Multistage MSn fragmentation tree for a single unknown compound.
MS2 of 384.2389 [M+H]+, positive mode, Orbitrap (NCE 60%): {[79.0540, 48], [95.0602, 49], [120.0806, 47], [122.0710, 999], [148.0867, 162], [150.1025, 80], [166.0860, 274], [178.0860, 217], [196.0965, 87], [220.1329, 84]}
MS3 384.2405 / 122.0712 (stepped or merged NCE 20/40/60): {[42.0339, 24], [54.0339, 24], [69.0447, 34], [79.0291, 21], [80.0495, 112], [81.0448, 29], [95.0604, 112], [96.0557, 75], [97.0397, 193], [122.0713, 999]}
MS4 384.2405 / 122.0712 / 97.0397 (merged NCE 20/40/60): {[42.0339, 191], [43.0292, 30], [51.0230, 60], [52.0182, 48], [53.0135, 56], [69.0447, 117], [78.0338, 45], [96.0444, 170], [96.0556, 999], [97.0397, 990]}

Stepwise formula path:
C21H30N5O2+, minus C15H22N2O2 gives C6H8N3+
Molecular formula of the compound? C21H29N5O2. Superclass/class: Organoheterocyclic compounds > Diazinanes > Piperazines. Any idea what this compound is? Tandospirone. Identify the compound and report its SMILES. O=C1C2C3CCC(C3)C2C(=O)N1CCCCN1CCN(c2ncccn2)CC1.
